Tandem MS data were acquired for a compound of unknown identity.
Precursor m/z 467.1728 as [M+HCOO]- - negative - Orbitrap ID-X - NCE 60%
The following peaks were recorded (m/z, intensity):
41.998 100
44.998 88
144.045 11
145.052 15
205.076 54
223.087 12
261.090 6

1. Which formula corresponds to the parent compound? C26H22N4O2
2. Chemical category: Organoheterocyclic compounds > Quinolines and derivatives
3. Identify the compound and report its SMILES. COc1ccc2[nH]cc(CCNC(=O)c3cc(-c4ccccn4)nc4ccccc34)c2c1
4. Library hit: N-[2-(5-METHOXY-1H-INDOL-3-YL)ETHYL]-2-(PYRIDIN-2-YL)QUINOLINE-4-CARBOXAMIDE
